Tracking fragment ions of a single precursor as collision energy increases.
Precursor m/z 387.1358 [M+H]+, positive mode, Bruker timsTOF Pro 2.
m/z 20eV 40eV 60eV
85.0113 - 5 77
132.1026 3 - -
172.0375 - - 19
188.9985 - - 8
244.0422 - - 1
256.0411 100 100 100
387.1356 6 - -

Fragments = 256.0411 C12H9F3NS+
Formula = C18H21F3N2O2S
Smiles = COC1CC(CO)N(Cc2sc(-c3ccc(C(F)(F)F)cc3)nc2C)C1
Name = [(2S,4S)-4-methoxy-1-({4-methyl-2-[4-(trifluoromethyl)phenyl]-1,3-thiazol-5-yl}methyl)pyrrolidin-2-yl]methanol
